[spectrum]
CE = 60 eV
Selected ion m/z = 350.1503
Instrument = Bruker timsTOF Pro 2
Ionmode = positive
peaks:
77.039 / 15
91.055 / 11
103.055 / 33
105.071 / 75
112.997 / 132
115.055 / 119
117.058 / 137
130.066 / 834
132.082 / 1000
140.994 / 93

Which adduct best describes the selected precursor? [M+H]+. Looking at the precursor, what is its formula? C20H20N3O3+. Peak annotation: 132.082 C9H10N+; 130.066 C9H8N+; 117.058 C8H7N+; 115.055 C9H7+; 105.071 C8H9+. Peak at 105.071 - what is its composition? C8H9+. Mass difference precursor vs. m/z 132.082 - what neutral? C11H10N2O3. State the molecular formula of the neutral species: C20H19N3O3. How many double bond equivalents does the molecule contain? 13. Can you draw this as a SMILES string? N1(C(C)=O)Cc2ccccc2CC1c1nc(-c2cccc(OC)c2)no1.
